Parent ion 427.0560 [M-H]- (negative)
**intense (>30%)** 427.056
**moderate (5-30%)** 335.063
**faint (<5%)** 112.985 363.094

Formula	C18H21ClN2O4S2
Precursor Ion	C18H20ClN2O4S2-
Fragments	335.063 C16H16ClN2O2S-
Smiles	Cc1cc(C)c(S(=O)(=O)Nc2ccc(Cl)c(N3CCCS3(=O)=O)c2)c(C)c1
Instrument	Orbitrap ID-X
Collision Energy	NCE 20
